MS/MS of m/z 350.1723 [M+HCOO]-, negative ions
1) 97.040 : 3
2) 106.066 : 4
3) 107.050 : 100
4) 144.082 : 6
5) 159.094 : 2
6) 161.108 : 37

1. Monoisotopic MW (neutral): 305.1739
2. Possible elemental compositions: C16H23N3O3 (+0.5 ppm), C10H24N7O2P (+3.9 ppm), C15H28ClNO3 (-5.5 ppm), C14H20FN7 (-7.6 ppm), C16H23F4N (-8.4 ppm); 15 CHNOPSFCl formulas within 10 ppm
3. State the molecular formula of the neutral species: C16H23N3O3
4. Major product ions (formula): 144.082 C10H10N-, 107.050 C7H7O-, 106.066 C7H8N-
5. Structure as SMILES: CCC(Oc1ccccc1C)C(=O)N1CC(NC(=O)NC)C1
6. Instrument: Bruker timsTOF Pro 2
7. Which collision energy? 40 eV
8. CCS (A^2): 189.4
